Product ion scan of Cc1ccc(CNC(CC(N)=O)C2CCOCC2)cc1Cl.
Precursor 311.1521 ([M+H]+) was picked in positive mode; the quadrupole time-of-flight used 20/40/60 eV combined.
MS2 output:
strong (>30%): 139.0316 [C8H8Cl+] 252.1156 [C14H19ClNO+]
medium (5-30%): 77.0393 [C6H5+] 103.0548 [C8H7+] 311.1528 [C16H24ClN2O2+]
Collision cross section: 175.3
